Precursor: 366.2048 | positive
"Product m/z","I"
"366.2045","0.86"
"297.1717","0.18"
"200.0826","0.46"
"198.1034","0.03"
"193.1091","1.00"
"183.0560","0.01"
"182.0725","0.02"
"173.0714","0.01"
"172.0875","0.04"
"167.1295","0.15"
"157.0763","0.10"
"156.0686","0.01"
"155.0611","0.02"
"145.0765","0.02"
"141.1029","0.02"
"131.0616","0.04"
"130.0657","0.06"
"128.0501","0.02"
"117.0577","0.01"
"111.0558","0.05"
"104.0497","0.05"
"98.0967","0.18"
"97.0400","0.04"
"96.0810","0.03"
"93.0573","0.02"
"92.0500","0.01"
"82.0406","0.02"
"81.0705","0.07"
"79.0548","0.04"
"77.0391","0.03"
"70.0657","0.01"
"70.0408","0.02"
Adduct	[M+H]+
Neutral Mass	365.1964
Candidate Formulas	C17H32ClNO5 (+1.7 ppm), C19H23N7O (+3.1 ppm), C14H29FN5O3P (-4.6 ppm), C13H28FN7O2S (-9.3 ppm); 39 CHNOPSFCl formulas within 10 ppm
Formula	C19H23N7O
Fragments	200.0826 C11H10N3O+; 193.1091 C9H13N4O+; 98.0967 C6H12N+
Groups	urea, benzene ring, piperidine, pyrazole
Smiles	Cc1nn(-c2ccccc2)cc1NC(=O)N1CCCC(Cn2ccnn2)C1
Name	N-(3-methyl-1-phenyl-1H-pyrazol-4-yl)-3-[(1H-1,2,3-triazol-1-yl)methyl]piperidine-1-carboxamide
Instrument	Bruker timsTOF Pro 2
Collision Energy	stepped 20/40/60 eV
Ccs	190.2
